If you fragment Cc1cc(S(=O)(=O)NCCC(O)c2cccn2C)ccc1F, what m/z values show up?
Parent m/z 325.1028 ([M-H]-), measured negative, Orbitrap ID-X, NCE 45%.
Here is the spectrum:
109.046; 3
122.061; 7
124.057; 7
173.008; 12
188.019; 100
244.045; 3
325.103; 2
